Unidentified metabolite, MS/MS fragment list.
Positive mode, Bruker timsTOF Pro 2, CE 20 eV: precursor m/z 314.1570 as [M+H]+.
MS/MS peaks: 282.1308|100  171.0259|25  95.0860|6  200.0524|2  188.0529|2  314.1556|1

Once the [M+H]+ adduct is accounted for, M = 314.1570 - 1.0073 = 313.1497 Da.
Formula: C16H21F2NO3, +2.5 ppm, RDBE 6 (one of 28 candidates at 10 ppm).
Annotated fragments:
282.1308 C15H18F2NO2+, loss of methanol (CH4O)
171.0259 C8H5F2O2+, loss of C8H17NO
95.0860 C7H11+, loss of C9H11F2NO3
The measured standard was 1-[3-(difluoromethoxy)benzoyl]-4-methoxy-4-methylazepane (C16H21F2NO3), SMILES COC1(C)CCCN(C(=O)c2cccc(OC(F)F)c2)CC1.
